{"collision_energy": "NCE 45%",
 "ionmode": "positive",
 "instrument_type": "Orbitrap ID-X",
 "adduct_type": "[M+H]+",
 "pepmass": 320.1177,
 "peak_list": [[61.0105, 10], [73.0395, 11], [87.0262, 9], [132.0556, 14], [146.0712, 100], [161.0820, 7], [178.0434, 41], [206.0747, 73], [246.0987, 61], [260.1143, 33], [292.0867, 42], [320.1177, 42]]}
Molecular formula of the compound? C14H17N5O2S. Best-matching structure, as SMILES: CC(=O)NCc1nc(-c2ccc(N3CCSCC3)nc2)no1. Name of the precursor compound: N-({3-[6-(THIOMORPHOLIN-4-YL)PYRIDIN-3-YL]-1,2,4-OXADIAZOL-5-YL}METHYL)ACETAMIDE.
